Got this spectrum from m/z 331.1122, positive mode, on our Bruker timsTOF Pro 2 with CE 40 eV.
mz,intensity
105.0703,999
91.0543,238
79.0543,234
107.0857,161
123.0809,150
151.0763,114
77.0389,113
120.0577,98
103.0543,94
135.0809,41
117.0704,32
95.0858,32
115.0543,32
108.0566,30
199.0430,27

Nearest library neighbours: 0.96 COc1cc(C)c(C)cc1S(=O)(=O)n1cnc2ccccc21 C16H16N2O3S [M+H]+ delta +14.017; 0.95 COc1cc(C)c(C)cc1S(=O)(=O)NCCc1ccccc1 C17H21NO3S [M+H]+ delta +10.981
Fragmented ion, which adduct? [M+H]+
What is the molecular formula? C17H18N2O3S
Annotate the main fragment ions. 135.0809 C9H11O+; 123.0809 C8H11O+; 120.0577 C8H8O+; 107.0857 C8H11+; 105.0703 C8H9+; 103.0543 C8H7+; 91.0543 C7H7+; 77.0389 C6H5+
Which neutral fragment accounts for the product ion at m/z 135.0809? C8H8N2O2S
Calc. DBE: 10
SMILES: COc1cc(C)c(C)cc1S(=O)(=O)n1c(C)nc2ccccc21
